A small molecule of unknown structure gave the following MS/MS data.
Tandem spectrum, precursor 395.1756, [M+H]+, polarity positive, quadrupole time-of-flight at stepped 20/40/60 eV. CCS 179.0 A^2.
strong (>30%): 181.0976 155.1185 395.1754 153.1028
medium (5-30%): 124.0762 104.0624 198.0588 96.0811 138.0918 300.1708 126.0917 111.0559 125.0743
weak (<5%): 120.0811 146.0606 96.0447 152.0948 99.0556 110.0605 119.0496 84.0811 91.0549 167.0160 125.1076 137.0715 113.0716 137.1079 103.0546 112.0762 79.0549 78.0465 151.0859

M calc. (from [M+H]+): 395.1756 - 1.0073 = 394.1683 Da
Mass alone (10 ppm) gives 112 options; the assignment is C18H26N4O4S, error +2.1 ppm, RDBE 8.
Working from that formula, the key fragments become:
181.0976 C9H13N2O2+, loss of C9H14N2O2S
155.1185 C8H15N2O+, loss of C10H12N2O3S
153.1028 C8H13N2O+, loss of C10H14N2O3S
124.0762 C7H10NO+, loss of C11H17N3O3S
104.0624 C8H8+, loss of C10H19N4O4S
Possible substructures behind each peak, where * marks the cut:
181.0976 *C(=O)N1CCCC2C(=O)N(C)CC21
155.1185 *N1CCCC2C(=O)N(C)CC21
153.1028 *N1CCCC2C(=O)N(C)CC21
124.0762 *CCC1C(=O)N(C)CC1*
Candidate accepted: CNS(=O)(=O)Cc1ccc(CNC(=O)N2CCCC3C(=O)N(C)CC32)cc1, C18H26N4O4S.
